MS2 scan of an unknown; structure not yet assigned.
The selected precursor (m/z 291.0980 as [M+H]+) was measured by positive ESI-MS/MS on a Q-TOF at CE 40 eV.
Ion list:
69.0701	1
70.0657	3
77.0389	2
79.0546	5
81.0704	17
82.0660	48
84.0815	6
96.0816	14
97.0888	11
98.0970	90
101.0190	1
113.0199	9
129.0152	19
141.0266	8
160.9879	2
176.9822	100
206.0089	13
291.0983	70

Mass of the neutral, [M+H]+ basis: 291.0980 - 1.0073 = 290.0907 Da
Taking C12H16F2N2O2S from the 43 candidates at 10 ppm (+2.3 ppm error, RDBE 5).
Observed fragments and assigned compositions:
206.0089 C7H6F2NO2S+, loss of C5H11N
176.9822 C6H3F2O2S+, loss of C6H14N2
113.0199 C6H3F2+, loss of C6H14N2O2S
98.0970 C6H12N+, loss of C6H5F2NO2S
97.0888 C6H11N+, loss of C6H6F2NO2S
96.0816 C6H10N+, loss of C6H7F2NO2S
84.0815 C5H10N+, loss of C7H7F2NO2S; tetrahydropyridinium (piperidine type)
82.0660 C5H8N+, loss of C7H9F2NO2S
81.0704 C6H9+, loss of C6H8F2N2O2S
Portions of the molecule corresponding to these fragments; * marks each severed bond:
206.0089 *CNS(=O)(=O)c1c(F)cccc1F
176.9822 *S(=O)(=O)c1c(F)cccc1F
113.0199 *c1c(F)cccc1F
98.0970 *CC1CCCNC1
Conclusion: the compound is O=S(=O)(NCC1CCCNC1)c1c(F)cccc1F, formula C12H16F2N2O2S.
